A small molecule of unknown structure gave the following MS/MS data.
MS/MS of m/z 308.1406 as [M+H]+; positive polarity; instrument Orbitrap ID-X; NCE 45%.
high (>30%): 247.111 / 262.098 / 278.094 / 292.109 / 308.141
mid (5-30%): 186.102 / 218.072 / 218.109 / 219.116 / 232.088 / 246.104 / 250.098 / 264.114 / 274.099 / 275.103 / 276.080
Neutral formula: C15H18FN3O3
Translate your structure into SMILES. CCc1ncnc(Nc2cc(OC)c(OC)c(OC)c2)c1F
